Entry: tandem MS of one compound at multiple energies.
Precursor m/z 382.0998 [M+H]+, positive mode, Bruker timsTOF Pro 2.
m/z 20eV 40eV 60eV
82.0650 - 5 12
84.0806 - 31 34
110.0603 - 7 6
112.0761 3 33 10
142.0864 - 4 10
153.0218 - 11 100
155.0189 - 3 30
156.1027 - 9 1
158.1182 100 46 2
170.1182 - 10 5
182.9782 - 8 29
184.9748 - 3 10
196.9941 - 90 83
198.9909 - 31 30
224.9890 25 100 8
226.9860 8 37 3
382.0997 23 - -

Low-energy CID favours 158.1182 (C8H16NO2+), whereas high-energy CID favours 153.0218 (C7H6ClN2+).
{"fragments": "224.9890 C9H6ClN2OS+; 196.9941 C8H6ClN2S+; 182.9782 C7H4ClN2S+; 158.1182 C8H16NO2+; 153.0218 C7H6ClN2+; 112.0761 C6H10NO+; 84.0806 C5H10N+; 82.0650 C5H8N+", "formula": "C17H20ClN3O3S", "smiles": "CCOC(=O)C1CCCN(C(=O)CSc2nc3cc(Cl)ccc3[nH]2)C1"}
